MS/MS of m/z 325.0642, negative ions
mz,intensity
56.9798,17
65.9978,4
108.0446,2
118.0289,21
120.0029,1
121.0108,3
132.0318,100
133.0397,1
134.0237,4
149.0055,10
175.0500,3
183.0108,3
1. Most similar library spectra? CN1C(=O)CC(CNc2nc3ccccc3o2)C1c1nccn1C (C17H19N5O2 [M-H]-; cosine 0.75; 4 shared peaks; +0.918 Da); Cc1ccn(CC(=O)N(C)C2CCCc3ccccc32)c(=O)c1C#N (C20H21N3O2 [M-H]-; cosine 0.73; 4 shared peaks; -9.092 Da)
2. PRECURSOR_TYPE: [M-H]-
3. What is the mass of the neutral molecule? 326.0725
4. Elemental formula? C17H14N2O3S
5. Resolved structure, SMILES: OC(CNc1nc2ccccc2o1)c1ccc(-c2ccco2)s1
6. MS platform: Orbitrap ID-X
7. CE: NCE 60
